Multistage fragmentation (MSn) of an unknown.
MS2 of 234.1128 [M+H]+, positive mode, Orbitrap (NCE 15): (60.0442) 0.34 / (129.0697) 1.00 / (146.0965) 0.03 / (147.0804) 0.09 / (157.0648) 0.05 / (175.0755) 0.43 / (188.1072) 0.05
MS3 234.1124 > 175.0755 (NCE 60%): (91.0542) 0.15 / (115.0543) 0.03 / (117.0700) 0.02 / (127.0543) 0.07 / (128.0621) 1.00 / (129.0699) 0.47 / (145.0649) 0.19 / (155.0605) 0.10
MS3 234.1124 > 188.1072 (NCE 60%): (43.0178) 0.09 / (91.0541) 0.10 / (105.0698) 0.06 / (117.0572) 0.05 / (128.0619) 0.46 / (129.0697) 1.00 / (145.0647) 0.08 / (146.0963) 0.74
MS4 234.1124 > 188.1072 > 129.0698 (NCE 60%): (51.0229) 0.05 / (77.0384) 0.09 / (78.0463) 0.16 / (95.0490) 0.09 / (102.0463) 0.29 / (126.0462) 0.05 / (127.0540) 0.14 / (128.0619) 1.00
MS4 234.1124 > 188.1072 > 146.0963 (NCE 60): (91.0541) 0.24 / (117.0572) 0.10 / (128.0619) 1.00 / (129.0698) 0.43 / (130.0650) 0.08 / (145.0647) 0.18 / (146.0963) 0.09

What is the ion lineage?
C13H16NO3+ -(C2H5NO)-> C11H11O2+
C13H16NO3+ -(CH2O2)-> C12H14NO+ -(C2H5NO)-> C10H9+
C13H16NO3+ -(CH2O2)-> C12H14NO+ -(C2H2O)-> C10H12N+
Formula: C13H15NO3
Name: 1-acetamido-1,2,3,4-tetrahydronaphthalene-1-carboxylic acid
Smiles: CC(=O)NC1(C(=O)O)CCCc2ccccc21
